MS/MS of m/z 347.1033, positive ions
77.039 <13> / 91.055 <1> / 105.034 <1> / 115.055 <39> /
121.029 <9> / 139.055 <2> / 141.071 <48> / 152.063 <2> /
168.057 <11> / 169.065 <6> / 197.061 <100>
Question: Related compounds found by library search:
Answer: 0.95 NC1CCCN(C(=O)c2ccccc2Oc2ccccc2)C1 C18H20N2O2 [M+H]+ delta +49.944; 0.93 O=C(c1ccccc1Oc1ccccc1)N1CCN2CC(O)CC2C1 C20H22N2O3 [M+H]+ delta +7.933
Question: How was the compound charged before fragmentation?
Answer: [M+H]+
Question: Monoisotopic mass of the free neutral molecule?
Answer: 346.0954
Question: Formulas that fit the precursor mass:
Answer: C17H15FN2O5 (-1.4 ppm), C20H14N2O4 (+1.9 ppm), C10H12F2N8O4 (+3.1 ppm), C12H19ClN6O2S (-5.3 ppm), C16H10N8O2 (+9.7 ppm); 98 CHNOPSFCl formulas within 10 ppm
Question: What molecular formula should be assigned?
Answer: C20H14N2O4
Question: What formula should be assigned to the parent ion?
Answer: C20H15N2O4+
Question: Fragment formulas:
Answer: 197.061 C13H9O2+, 141.071 C11H9+, 77.039 C6H5+
Question: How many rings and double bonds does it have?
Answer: 15
Question: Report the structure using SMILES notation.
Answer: O=C(Nc1ccc2oc(=O)[nH]c2c1)c1ccccc1Oc1ccccc1
Question: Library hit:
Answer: N-(2-oxo-2,3-dihydro-1,3-benzoxazol-5-yl)-2-phenoxybenzamide
Question: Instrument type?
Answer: Bruker timsTOF Pro 2
Question: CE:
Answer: 60 eV
Question: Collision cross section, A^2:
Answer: 187.8
